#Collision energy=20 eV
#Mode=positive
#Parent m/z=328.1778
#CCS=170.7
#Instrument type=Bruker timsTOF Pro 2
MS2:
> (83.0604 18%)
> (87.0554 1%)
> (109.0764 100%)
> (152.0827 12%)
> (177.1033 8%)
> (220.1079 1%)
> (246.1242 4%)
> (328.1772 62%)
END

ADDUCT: [M+H]+
FORMULA: C17H21N5O2
SMILES: CC(NC(=O)NCCOc1ccc(CC#N)cc1)c1cnn(C)c1
